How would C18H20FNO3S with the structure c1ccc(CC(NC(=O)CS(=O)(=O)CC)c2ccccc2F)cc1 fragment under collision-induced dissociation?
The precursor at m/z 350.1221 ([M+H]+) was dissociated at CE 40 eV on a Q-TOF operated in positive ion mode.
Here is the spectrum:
strong: 199.0926, 184.0687, 179.0856, 121.0460, 103.0546. medium: 197.0767, 183.0613, 178.0788, 119.0475. weak: 182.1114, 177.0703, 159.0607, 152.0384, 135.0615, 135.0473, 135.0132, 105.0716, 101.0386, 75.0234.
CCS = 183.3
